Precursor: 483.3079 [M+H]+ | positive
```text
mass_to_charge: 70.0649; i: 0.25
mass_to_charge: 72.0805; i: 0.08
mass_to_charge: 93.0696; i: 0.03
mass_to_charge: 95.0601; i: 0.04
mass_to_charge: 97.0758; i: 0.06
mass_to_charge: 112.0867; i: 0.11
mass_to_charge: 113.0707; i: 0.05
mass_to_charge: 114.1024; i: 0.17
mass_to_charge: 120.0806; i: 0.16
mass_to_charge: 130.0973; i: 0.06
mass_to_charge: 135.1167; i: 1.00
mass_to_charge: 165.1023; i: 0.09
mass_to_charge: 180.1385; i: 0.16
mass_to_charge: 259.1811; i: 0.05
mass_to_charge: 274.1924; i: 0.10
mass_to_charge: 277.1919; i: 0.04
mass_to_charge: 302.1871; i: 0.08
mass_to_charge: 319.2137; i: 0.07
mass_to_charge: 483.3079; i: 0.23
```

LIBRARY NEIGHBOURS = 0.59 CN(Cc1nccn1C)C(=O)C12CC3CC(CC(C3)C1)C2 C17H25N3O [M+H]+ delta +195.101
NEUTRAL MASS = 482.3005
CANDIDATE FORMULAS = C26H38N6O3 (+0.2 ppm), C23H47O8P (-0.5 ppm), C16H39ClF4N10 (+4.6 ppm); 51 CHNOPSFCl formulas within 5 ppm
FORMULA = C26H38N6O3
DIAGNOSTIC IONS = 120.0806 = phenylalanine immonium
CLASS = Amino acids, peptides, and analogues
SMILES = NC(=O)C(Cc1ccccc1)NC(=O)C(CCCN=C(N)N)NC(=O)C12CC3CC(CC(C3)C1)C2
INSTRUMENT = Orbitrap ID-X
COLLISION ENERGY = stepped or merged NCE 20/45/60
